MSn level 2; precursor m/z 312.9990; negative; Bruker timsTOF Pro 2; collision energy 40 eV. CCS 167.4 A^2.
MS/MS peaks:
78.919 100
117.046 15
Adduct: [M-H]-
Formula: C15H11BrN2O
Fragments: 117.046 C7H5N2-; 78.919 Br-
Diagnostic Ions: 78.919 = bromide
Smiles: N#Cc1ccc(NC(=O)Cc2ccc(Br)cc2)cc1
